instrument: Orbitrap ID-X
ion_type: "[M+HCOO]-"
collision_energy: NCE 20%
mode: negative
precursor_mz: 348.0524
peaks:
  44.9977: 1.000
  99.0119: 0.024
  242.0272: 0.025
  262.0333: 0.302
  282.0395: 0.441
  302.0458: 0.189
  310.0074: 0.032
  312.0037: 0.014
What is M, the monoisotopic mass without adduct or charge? 303.0541. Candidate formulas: C8H18NO7PS (+0.1 ppm), C13H12F3NO2S (+0.4 ppm), C16H6FN5O (-4.8 ppm); 28 CHNOPSFCl formulas within 5 ppm. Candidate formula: C13H12F3NO2S. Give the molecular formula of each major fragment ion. 302.0458 C13H11F3NO2S-; 282.0395 C13H10F2NO2S-. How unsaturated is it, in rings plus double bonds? 7. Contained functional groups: amide, furan, thiophene, trifluoromethyl. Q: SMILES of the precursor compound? o1cccc1-c1csc(CNC(=O)CCC(F)(F)F)c1.
